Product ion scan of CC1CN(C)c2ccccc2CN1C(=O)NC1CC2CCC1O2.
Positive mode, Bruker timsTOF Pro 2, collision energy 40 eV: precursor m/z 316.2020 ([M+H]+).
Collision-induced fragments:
Ion m/z;Rel. Int. %
79.0536;4
120.0812;16
121.0889;25
132.0816;4
134.0970;72
144.0819;6
145.0897;29
148.1131;39
160.1131;100
177.1395;72
197.1291;12
203.1192;18
Ion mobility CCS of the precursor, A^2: 171.5
